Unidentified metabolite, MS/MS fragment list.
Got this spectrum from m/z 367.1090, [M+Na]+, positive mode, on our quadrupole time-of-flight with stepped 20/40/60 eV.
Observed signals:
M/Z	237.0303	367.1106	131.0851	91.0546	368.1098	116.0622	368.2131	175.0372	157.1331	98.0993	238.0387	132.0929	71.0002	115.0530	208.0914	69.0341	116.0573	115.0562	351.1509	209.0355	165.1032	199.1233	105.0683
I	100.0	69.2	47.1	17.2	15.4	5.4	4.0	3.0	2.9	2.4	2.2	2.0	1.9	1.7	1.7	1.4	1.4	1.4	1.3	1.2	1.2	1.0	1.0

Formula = C18H20N2O3S
Smiles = CC(=O)Nc1ccc(S(=O)(=O)NC2CCc3cc(C)ccc32)cc1
